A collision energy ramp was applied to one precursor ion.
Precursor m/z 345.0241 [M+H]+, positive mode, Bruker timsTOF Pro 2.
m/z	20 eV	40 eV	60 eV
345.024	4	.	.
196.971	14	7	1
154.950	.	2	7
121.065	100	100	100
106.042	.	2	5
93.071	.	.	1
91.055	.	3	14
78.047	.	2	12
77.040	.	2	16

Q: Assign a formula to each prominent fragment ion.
196.971 C7H6BrN2+; 121.065 C8H9O+; 91.055 C7H7+; 78.047 C6H6+; 77.040 C6H5+
Formula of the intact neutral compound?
C16H13BrN2O2
Propose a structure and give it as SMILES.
COc1ccc(Cc2nc(-c3ccc(Br)cc3)no2)cc1
Which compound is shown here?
3-(4-bromophenyl)-5-[(4-methoxyphenyl)methyl]-1,2,4-oxadiazole
